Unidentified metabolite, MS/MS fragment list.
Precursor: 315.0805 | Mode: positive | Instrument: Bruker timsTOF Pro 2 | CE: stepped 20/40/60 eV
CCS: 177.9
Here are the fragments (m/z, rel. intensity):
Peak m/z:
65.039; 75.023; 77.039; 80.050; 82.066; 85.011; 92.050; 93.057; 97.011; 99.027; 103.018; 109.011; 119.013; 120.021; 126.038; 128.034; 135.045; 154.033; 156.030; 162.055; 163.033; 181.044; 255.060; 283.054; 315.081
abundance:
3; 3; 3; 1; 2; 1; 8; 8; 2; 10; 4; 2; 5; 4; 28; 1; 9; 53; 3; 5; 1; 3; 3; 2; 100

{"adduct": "[M+H]+", "formula": "C16H14N2O3S", "smiles": "c1(Oc2ncnc3sc(C)c(C)c23)cccc(C(=O)OC)c1", "name": "methyl 3-({5,6-dimethylthieno[2,3-d]pyrimidin-4-yl}oxy)benzoate"}
